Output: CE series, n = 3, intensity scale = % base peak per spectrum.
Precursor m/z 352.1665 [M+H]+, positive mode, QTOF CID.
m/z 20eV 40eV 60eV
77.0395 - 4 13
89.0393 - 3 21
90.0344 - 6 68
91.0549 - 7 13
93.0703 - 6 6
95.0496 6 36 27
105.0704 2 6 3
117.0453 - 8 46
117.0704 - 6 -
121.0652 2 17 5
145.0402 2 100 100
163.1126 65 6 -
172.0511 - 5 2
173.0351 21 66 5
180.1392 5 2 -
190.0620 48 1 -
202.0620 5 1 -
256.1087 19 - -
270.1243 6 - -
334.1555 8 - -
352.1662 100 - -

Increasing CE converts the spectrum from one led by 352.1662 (C20H22N3O3+) to one led by 145.0402 (C8H5N2O+).
{"fragments": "256.1087 C14H14N3O2+, 190.0620 C9H8N3O2+, 173.0351 C9H5N2O2+, 163.1126 C11H15O+, 145.0402 C8H5N2O+, 121.0652 C8H9O+, 117.0453 C7H5N2+, 95.0496 C6H7O+", "formula": "C20H21N3O3", "name": "3-[2-(5-methylfuran-2-yl)azepane-1-carbonyl]-1,4-dihydrocinnolin-4-one", "smiles": "Cc1ccc(C2CCCCCN2C(=O)c2n[nH]c3ccccc3c2=O)o1"}
